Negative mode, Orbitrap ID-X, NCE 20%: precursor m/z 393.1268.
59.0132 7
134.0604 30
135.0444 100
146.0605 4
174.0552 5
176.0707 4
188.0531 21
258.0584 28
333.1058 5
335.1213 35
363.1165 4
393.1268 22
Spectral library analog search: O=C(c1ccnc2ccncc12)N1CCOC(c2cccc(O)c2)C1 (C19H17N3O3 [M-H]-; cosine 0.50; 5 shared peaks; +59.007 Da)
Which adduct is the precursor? [M-H]-
Calc. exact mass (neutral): 394.1351
What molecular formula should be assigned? C22H22N2O3S
Deduced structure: CC(=O)c1ccc(OCC(=O)NCc2sc(-c3ccccc3C)nc2C)cc1
